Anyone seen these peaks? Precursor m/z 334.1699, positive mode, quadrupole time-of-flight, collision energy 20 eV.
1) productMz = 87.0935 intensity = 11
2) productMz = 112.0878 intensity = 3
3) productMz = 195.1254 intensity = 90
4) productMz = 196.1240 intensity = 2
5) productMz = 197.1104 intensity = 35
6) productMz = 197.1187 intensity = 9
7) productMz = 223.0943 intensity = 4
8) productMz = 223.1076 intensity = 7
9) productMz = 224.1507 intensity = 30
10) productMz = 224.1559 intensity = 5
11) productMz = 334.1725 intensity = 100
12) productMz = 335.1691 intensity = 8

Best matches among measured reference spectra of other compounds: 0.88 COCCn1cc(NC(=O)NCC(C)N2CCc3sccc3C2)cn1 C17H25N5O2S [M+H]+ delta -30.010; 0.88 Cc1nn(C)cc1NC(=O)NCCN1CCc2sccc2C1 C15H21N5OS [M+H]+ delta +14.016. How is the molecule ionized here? [M+H]+. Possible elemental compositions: C16H23N5OS (+0.9 ppm), C11H23F4N5S (+4.8 ppm), C12H23N5O6 (-6.6 ppm), C13H27N5OS2 (-9.2 ppm); 32 CHNOPSFCl formulas within 10 ppm. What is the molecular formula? C16H23N5OS. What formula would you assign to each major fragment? 224.1507 C10H18N5O+; 197.1104 C10H17N2S+; 195.1254 C9H15N4O+; 112.0878 C5H10N3+; 87.0935 C4H11N2+. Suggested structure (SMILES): CCn1cc(NC(=O)NCC(C)N2CCc3sccc3C2)cn1.
